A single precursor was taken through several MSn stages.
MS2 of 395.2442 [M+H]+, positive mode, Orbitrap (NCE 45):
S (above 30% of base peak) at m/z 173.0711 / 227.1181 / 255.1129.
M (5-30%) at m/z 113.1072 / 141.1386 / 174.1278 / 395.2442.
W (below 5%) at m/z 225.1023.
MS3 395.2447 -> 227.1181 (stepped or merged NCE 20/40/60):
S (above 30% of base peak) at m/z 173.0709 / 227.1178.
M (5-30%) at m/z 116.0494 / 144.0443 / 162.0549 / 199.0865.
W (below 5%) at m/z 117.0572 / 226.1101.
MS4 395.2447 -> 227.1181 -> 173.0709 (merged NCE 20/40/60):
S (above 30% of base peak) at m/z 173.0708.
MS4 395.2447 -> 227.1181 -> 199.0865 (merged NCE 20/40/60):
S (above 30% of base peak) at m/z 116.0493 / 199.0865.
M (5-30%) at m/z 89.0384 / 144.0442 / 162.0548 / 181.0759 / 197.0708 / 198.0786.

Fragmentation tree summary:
C23H31N4O2+ -(C9H16N2O)-> C14H15N2O+ -(C4H6)-> C10H9N2O+
C23H31N4O2+ -(C9H16N2O)-> C14H15N2O+ -(C2H4)-> C12H11N2O+
{"formula": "C23H30N4O2", "smiles": "O=C(C1CCN(c2ccc3cccc(O)c3n2)CC1)N1CCC(N2CCCC2)C1"}
